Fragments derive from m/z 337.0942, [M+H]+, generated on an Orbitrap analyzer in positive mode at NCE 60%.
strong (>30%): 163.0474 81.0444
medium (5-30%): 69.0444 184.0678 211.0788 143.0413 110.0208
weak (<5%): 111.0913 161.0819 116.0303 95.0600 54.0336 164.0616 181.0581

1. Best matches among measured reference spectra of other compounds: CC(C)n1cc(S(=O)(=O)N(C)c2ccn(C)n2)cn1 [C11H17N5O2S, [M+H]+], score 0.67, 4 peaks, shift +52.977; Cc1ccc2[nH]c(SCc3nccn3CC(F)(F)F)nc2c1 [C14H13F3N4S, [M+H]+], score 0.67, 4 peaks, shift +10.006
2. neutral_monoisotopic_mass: 336.0868
3. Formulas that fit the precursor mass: C12H15F3N4O2S (+0.4 ppm), C10H17F4N2O4P (+2.1 ppm), C8H19Cl2FN6O3 (-3.1 ppm); 46 CHNOPSFCl formulas within 5 ppm
4. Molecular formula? C12H15F3N4O2S
5. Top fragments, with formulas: 163.0474 C6H6F3N2+, 81.0444 C4H5N2+, 69.0444 C3H5N2+
6. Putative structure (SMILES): CC(C)n1ccnc1S(=O)(=O)Cc1cc(C(F)(F)F)nn1C
